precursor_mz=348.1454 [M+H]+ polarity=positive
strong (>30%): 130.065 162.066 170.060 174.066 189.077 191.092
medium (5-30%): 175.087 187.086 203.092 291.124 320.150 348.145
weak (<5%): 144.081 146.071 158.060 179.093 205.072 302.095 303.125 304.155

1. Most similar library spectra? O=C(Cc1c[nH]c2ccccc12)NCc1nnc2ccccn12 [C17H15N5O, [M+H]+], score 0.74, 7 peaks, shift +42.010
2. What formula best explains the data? C19H17N5O2
3. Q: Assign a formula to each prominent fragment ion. 191.092 C9H11N4O+; 174.066 C9H8N3O+; 162.066 C8H8N3O+
4. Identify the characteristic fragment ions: 130.065 = indolylmethyl (quinolinium)
5. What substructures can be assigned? amide, benzene ring, indole, pyrazole, pyrimidine
6. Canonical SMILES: O=C(Cc1c[nH]c2ccccc12)N1CCc2nc3cc[nH]n3c(=O)c2C1
7. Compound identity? 7-[2-(1H-indol-3-yl)acetyl]-5,6,7,8-tetrahydropyrazolo[1,5-a]pyrido[4,3-d]pyrimidin-9(1H)-one
8. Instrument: Orbitrap ID-X
9. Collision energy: NCE 30%
